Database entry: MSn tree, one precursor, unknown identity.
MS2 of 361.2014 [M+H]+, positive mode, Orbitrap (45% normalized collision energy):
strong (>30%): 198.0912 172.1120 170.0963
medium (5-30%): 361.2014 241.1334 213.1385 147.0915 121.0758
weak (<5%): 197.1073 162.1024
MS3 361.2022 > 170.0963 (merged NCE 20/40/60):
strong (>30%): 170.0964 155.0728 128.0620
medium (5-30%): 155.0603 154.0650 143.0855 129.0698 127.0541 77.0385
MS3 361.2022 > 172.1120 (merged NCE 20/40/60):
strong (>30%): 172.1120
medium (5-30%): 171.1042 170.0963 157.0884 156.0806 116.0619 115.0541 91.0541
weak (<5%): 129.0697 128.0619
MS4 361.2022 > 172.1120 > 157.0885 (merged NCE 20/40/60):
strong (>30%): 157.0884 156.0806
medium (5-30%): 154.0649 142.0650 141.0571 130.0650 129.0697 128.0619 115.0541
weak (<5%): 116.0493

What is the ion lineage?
C22H25N4O+ -(C10H13N3O)-> C12H12N+
C22H25N4O+ -(C10H11N3O)-> C12H14N+ -(CH3)-> C11H11N+
- Provide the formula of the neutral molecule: C22H24N4O
- Suggested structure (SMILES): Cc1cc(C)c2nc(C)cc(C(=O)N3CCN(c4ccccn4)CC3)c2c1
- What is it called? 2,6,8-TRIMETHYL-4-[4-(PYRIDIN-2-YL)PIPERAZINE-1-CARBONYL]QUINOLINE
